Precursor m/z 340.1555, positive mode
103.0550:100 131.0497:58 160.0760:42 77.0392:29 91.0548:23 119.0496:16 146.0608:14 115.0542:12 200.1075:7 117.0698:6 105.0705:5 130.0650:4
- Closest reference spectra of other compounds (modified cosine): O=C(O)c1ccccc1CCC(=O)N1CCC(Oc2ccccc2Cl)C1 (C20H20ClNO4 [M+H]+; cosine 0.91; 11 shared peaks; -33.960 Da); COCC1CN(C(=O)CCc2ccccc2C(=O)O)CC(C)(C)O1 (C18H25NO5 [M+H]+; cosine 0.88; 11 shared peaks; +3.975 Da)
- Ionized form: [M+H]+
- Empirical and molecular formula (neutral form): C20H21NO4
- Hallmark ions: 91.0548 = benzyl/tropylium, 77.0392 = phenyl
- Give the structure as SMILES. O=C(O)c1ccccc1CCC(=O)N1CCC(Oc2ccccc2)C1
- Instrument: Bruker timsTOF Pro 2
- Collision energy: 60 eV
- Collision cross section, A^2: 258.2
